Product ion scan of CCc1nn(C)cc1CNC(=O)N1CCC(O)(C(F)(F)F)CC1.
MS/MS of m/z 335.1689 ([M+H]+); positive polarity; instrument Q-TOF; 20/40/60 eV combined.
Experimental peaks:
82.065 (21, C5H8N+), 83.061 (40, C4H7N2+), 95.061 (98, C5H7N2+), 108.068 (25, C6H8N2+), 109.076 (85, C6H9N2+), 111.092 (452, C6H11N2+), 115.036 (21, C6H5F2+), 123.092 (697, C7H11N2+), 149.072 (21), 166.098 (961, C8H12N3O+), 196.058 (90, C7H9F3NO2+), 335.170 (999, C14H22F3N4O2+)
Ion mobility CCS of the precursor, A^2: 180.1
